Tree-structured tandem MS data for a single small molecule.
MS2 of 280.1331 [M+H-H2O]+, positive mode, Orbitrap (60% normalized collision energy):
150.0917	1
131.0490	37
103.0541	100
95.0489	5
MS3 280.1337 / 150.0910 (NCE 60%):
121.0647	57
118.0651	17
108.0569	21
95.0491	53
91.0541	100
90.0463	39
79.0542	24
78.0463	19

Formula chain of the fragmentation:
C18H18NO2+, minus C9H6O gives C9H12NO+
Identify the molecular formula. C18H19NO3
Is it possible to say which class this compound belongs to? Phenylpropanoids and polyketides > Cinnamic acids and derivatives > Cinnamic acid amides
Exam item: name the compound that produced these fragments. (-)-aegeline
Suggested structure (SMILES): COc1ccc(C(O)CNC(=O)C=Cc2ccccc2)cc1
Taxonomic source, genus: Aegle
